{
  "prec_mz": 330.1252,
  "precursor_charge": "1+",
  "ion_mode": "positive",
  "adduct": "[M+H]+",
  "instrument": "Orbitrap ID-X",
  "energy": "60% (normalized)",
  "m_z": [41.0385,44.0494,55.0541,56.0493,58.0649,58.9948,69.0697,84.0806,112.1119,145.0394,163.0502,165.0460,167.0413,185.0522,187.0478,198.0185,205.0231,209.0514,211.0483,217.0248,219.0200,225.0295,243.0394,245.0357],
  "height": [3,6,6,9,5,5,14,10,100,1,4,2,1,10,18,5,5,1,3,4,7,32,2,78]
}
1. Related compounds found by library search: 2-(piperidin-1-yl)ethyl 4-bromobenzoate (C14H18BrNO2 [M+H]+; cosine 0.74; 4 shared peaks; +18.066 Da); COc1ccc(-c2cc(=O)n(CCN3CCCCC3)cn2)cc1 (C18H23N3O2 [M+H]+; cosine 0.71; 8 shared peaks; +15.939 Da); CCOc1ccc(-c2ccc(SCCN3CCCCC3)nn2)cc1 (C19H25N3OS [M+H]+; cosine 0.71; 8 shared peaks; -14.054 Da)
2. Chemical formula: C15H18F3N3S
3. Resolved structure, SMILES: Cc1cc(C(F)(F)F)nc(SCCN2CCCCC2)c1C#N
